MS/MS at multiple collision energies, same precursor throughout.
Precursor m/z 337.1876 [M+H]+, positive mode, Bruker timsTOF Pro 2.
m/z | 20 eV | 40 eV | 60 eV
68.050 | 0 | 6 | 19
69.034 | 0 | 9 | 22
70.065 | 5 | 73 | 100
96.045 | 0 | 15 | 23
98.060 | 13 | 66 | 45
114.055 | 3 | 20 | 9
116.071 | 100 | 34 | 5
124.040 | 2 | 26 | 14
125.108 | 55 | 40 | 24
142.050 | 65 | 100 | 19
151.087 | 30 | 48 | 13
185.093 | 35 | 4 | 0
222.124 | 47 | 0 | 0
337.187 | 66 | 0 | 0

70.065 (C4H8N+) becomes the base peak at high energy, while 116.071 (C5H10NO2+) holds that role at low energy.
1. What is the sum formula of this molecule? C16H24N4O4
2. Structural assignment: CC(NC(=O)N1CCC(C(=O)O)C1)c1nc(C2CCCCC2)no1
3. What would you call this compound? 1-{[1-(3-cyclohexyl-1,2,4-oxadiazol-5-yl)ethyl]carbamoyl}pyrrolidine-3-carboxylic acid
